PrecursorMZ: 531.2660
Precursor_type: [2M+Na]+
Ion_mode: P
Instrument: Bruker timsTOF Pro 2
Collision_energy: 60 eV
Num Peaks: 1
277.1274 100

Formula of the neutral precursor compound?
C11H18N4O3
Which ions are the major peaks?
277.1274 C11H18N4NaO3+
